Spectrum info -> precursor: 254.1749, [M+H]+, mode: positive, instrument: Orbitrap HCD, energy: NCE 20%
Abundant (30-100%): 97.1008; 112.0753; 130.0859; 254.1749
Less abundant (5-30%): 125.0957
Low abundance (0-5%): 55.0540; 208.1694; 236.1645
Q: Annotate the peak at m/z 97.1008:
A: C7H13+
Q: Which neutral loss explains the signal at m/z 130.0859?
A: C8H12O
Q: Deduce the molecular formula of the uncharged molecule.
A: C14H23NO3
Q: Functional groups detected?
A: carboxylic acid, amide
Q: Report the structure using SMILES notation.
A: O=C(O)C1CCC(NC(=O)C2CCCCCC2)C1
